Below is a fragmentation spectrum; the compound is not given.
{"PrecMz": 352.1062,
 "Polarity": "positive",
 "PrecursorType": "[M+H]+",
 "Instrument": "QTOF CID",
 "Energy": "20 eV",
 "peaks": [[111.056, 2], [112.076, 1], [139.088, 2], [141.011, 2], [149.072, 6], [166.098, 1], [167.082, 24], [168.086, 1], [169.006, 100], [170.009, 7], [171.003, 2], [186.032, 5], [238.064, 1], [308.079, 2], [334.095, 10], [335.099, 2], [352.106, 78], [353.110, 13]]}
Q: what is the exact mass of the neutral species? 351.0986. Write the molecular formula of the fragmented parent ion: C16H19ClN3O4+. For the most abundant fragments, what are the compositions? 334.095 C16H17ClN3O3+; 169.006 C8H6ClO2+; 167.082 C8H11N2O2+. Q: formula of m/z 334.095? C16H17ClN3O3+. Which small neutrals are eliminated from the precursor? H2O (water) to 334.095. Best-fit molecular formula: C16H18ClN3O4. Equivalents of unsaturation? 9. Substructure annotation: amide, methoxy, benzene ring, pyrazole, aryl chloride. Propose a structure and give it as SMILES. COc1cc(Cl)cc(C(=O)NC2COCC2Oc2cnn(C)c2)c1.
